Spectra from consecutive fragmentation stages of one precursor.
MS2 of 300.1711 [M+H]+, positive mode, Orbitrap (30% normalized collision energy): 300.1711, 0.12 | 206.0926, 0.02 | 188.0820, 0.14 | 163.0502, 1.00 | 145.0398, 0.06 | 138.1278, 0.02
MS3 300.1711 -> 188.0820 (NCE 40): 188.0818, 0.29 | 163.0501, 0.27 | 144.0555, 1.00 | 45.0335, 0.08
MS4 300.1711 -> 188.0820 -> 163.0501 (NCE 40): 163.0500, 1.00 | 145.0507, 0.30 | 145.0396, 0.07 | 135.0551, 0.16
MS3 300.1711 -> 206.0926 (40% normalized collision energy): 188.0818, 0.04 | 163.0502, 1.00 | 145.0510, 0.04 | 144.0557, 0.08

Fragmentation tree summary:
C17H22N3O2+ -(C7H12O)-> C10H10N3O+
C17H22N3O2+ -(C7H10)-> C10H12N3O2+
Molecular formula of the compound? C17H21N3O2
What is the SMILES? O=C(c1cccc2[nH]cnc12)N1CCOCC2(CCCC2)C1
Which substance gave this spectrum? 10-(1H-1,3-benzodiazole-4-carbonyl)-7-oxa-10-azaspiro[4.6]undecane
